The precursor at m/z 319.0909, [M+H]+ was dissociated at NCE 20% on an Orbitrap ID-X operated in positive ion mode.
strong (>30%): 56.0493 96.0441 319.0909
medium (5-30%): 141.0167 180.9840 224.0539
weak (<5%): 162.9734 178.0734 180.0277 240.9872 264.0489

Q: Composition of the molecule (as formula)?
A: C16H15FN2O2S
Q: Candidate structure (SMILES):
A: O=C(CSc1ccc(F)cc1)N1CC(Oc2ccncc2)C1
